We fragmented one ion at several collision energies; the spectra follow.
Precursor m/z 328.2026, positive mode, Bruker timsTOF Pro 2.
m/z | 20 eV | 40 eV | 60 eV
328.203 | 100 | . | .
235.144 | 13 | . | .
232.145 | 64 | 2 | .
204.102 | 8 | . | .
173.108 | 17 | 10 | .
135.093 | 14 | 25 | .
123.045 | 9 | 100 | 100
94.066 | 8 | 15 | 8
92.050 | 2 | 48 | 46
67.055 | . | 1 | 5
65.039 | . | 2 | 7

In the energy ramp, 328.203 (C19H26N3O2+) starts as the base peak and 123.045 (C7H7O2+) ends as it.
{"adduct": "[M+H]+", "fragments": "235.144 C13H19N2O2+; 232.145 C13H18N3O+; 173.108 C11H13N2+; 135.093 C8H11N2+; 123.045 C7H7O2+; 94.066 C6H8N+; 92.050 C6H6N+", "formula": "C19H25N3O2", "smiles": "Cc1cc(C)c(C(=O)N2CCC(CN(C)Cc3cccnc3)C2)o1"}
